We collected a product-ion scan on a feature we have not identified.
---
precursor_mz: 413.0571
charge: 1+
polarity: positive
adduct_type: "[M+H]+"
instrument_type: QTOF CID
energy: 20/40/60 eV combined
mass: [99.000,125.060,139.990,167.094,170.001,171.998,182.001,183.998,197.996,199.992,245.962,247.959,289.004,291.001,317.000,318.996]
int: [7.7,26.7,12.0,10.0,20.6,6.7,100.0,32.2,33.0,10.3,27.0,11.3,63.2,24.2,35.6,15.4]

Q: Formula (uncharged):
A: C17H17ClN2O6S
Q: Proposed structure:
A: c1c(Cl)c(S(=O)(=O)N2CCOCC2c2ccc(C)o2)cc2c1NC(=O)CO2
